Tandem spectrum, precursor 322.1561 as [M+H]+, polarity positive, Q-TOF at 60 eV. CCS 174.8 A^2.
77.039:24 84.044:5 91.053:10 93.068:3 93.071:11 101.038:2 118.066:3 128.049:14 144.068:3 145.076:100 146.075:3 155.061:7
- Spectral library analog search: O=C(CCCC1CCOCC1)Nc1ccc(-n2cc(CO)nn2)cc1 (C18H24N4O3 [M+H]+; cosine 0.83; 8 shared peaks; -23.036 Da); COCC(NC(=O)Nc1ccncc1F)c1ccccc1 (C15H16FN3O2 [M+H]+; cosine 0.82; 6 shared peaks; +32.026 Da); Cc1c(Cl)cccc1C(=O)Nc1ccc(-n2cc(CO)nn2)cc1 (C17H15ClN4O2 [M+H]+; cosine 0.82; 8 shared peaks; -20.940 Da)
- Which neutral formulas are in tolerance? C16H20FN3O3 (-0.1 ppm), C12H19N9S (+1.3 ppm), C10H21FN7O2P (+3.1 ppm), C19H19N3O2 (+3.4 ppm), C11H20F5N3O2 (+3.9 ppm); 33 CHNOPSFCl formulas within 10 ppm
- Assigned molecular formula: C19H19N3O2
- Major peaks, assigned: 145.076 C9H9N2+; 128.049 C9H6N+; 93.071 C7H9+; 91.053 C7H7+; 77.039 C6H5+
- Annotated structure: O=C(CNC(=O)C1CC2C=CC1C2)Nc1cccc2cccnc12
